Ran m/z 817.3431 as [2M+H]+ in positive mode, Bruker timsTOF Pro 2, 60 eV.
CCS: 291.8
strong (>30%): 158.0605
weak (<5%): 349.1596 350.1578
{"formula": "C23H24N2O5", "groups": "carboxylic acid; amide; methoxy; benzene ring; indole", "smiles": "Cn1cc(C(=O)N2CCc3cc(OC)c(OC)cc3C2CC(=O)O)c2ccccc21"}
